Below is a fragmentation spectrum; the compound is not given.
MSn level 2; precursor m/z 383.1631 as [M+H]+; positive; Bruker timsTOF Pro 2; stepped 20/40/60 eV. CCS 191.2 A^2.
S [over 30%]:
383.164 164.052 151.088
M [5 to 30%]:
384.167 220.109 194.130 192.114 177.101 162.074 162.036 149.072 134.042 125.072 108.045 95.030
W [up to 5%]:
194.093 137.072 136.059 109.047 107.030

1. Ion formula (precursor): C19H20FN6O2+
2. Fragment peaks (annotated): 220.109 C11H14N3O2+, 194.093 C9H12N3O2+, 109.047 C7H6F+, 95.030 C6H4F+
3. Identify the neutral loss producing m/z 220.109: C8H6FN3
4. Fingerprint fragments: 109.047 = fluorobenzyl
5. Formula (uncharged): C19H19FN6O2
6. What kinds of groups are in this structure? amide; methoxy; aniline nitrogen; benzene ring; pyridine; piperazine; aryl fluoride
7. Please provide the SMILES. COc1ccnc(N2CCN(C(=O)c3cn(-c4ccc(F)cc4)nn3)CC2)c1
